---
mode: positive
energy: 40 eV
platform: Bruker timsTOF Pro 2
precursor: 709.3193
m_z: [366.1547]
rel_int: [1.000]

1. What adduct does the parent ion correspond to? [2M+Na]+
2. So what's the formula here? C17H21N5O3
3. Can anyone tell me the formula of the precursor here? C34H42N10NaO6+
4. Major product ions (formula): 366.1547 C17H21N5NaO3+
